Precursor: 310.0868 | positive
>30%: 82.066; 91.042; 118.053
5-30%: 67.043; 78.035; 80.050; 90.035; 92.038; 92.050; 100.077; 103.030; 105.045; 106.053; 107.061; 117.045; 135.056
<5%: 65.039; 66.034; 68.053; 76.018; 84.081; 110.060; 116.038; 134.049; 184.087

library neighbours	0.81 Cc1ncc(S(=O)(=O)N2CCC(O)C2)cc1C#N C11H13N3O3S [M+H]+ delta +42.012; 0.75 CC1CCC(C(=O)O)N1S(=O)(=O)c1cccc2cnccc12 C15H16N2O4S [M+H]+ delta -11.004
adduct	[M+H]+
candidate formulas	C12H13FN5O2P (+1.4 ppm), C13H15N3O4S (+3.9 ppm), C12H18Cl2FN3O (-5.1 ppm), C15H13F2NO4 (-5.6 ppm), C12H14F3NO5 (-9.3 ppm); 58 CHNOPSFCl formulas within 10 ppm
formula	C13H15N3O4S
fragments	118.053 C7H6N2+; 117.045 C7H5N2+; 105.045 C6H5N2+; 100.077 C5H10NO+; 92.050 C6H6N+; 91.042 C6H5N+; 82.066 C5H8N+; 80.050 C5H6N+
groups	carboxylic acid, nitrile, sulfonamide, pyridine, pyrrolidine
smiles	Cc1ncc(S(=O)(=O)N2CC(C)C(C(=O)O)C2)cc1C#N
name	rac-(3R,4R)-1-[(5-cyano-6-methylpyridin-3-yl)sulfonyl]-4-methylpyrrolidine-3-carboxylic acid
instrument	Bruker timsTOF Pro 2
collision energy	60 eV
